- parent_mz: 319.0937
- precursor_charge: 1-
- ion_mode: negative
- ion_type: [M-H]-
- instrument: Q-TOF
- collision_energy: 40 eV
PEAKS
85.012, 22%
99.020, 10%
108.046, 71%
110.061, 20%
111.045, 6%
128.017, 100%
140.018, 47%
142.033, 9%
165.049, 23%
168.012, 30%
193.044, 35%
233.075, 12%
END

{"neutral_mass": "320.1006", "precursor_ion": "C13H17F2N2O3S-", "fragments": "193.044 C9H9N2OS-; 168.012 C7H6NO2S-; 165.049 C8H9N2S-; 142.033 C6H8NOS-; 140.018 C6H6NOS-; 128.017 C5H6NOS-; 110.061 C6H8NO-; 108.046 C6H6NO-", "formula": "C13H18F2N2O3S", "rdbe": "5", "groups": "amide, alcohol, thiazole", "smiles": "Cc1sc(=O)n(CC(=O)NC2CCCC(F)(F)C2O)c1C"}
